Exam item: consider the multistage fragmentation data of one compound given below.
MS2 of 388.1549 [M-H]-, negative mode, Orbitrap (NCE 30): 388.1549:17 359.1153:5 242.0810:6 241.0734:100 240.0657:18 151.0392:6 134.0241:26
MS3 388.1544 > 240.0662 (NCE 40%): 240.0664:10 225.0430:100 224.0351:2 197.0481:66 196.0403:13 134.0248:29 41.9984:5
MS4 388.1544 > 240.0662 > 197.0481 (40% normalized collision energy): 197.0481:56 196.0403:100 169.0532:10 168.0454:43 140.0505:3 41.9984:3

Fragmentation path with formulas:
C24H22NO4- -(C10H12O)-> C14H10NO3- -(C2H3O)-> C12H7NO2-
- Formula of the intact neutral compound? C24H23NO4
- Which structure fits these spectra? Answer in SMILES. O(c1cccc(NC(=O)c2cccc(OC)c2)c1)C(CC)C(=O)c1ccccc1
